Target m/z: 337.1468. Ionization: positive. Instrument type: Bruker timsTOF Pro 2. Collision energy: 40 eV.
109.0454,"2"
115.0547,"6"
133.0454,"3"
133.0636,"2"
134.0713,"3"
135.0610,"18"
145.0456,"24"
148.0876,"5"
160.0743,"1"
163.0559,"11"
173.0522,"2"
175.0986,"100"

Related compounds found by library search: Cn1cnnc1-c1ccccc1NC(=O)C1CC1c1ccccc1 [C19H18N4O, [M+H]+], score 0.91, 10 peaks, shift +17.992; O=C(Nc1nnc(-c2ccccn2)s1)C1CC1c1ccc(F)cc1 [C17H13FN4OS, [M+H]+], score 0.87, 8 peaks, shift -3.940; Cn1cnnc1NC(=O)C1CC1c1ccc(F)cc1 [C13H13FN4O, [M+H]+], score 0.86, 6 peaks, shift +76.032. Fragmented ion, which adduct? [M+H]+. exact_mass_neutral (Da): 336.1386. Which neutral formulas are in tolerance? C19H17FN4O (+2.6 ppm), C10H24Cl2F2N6 (-3.7 ppm), C15H23ClF2N2O2 (-6.2 ppm), C16H21FN4OS (-7.4 ppm), C13H22ClFN4O3 (+9.2 ppm); 57 CHNOPSFCl formulas within 10 ppm. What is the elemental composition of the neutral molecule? C19H17FN4O. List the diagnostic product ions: 109.0454 = fluorobenzyl. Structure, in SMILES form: Cn1cnnc1-c1ccccc1NC(=O)C1CC1c1cccc(F)c1. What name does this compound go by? 2-(3-fluorophenyl)-N-[2-(4-methyl-4H-1,2,4-triazol-3-yl)phenyl]cyclopropane-1-carboxamide.
